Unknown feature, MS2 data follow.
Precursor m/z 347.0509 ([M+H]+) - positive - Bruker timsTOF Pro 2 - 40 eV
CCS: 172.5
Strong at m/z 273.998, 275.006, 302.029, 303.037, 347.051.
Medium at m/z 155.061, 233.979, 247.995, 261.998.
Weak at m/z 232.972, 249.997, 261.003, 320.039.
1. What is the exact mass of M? 346.0429
2. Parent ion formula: C15H16BrN4O+
3. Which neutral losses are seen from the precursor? CH3NO (formamide (or NH3 + CO)) to 302.029
4. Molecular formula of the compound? C15H15BrN4O
5. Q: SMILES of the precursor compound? C1CCN(c2ccnc(-c3ccc(Br)cc3)n2)C1C(N)=O
6. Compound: (2S)-1-[2-(4-bromophenyl)pyrimidin-4-yl]pyrrolidine-2-carboxamide
